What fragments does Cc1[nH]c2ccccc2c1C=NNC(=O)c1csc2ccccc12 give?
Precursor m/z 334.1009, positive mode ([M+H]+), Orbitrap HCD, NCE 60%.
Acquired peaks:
89.0383:3 103.0538:5 130.0648:54[C9H8N+] 132.0804:5[C9H10N+] 133.0104:10[C8H5S+] 135.0259:10[C8H7S+] 140.0490:3[C10H6N+] 142.0523:67[C9H6N2+] 148.0212:4[C8H6NS+] 148.0754:3 151.0211:2 155.0601:2[C10H7N2+] 156.0678:9[C10H8N2+] 157.0758:81[C10H9N2+] 158.0837:4[C10H10N2+] 161.0053:100[C9H5OS+]
